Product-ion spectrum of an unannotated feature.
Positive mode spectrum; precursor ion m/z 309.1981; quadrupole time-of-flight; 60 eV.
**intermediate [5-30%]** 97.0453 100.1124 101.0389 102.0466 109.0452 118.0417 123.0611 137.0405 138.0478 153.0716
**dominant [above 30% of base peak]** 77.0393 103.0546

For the [M+H]+ case the neutral comes to 309.1981 - 1.0073 = 308.1908 Da.
Neutral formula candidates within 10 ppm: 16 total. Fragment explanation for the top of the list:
C17H25FN2O2 +2.7 ppm, 100%
C17H28N2OS -4.6 ppm, 73%
C20H24N2O +6.4 ppm, 88%
Unlike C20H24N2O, C17H25FN2O2 can explain m/z 109.0452, namely as C7H6F+.
Final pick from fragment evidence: C17H25FN2O2, at +2.7 ppm, RDBE 6.
Going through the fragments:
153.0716 C9H10FO+, loss of C8H16N2O
138.0478 C8H7FO+, loss of C9H19N2O
137.0405 C8H6FO+, loss of C9H20N2O
109.0452 C7H6F+, loss of C10H20N2O2; fluorobenzyl
103.0546 C8H7+, loss of C9H19FN2O2
102.0466 C8H6+, loss of C9H20FN2O2
101.0389 C8H5+, loss of C9H21FN2O2
100.1124 C6H14N+, loss of C11H12FNO2
97.0453 C6H6F+, loss of C11H20N2O2
For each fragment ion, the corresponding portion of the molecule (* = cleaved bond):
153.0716 *C(C)c1c(F)cccc1OC
100.1124 *N1CCC(C)CC1
97.0453 *c1cccc(F)c1*
So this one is 2-{[1-(2-fluoro-6-methoxyphenyl)ethyl]amino}-1-(4-methylpiperidin-1-yl)ethan-1-one, C17H25FN2O2, with SMILES COc1cccc(F)c1C(C)NCC(=O)N1CCC(C)CC1.
Stereochemical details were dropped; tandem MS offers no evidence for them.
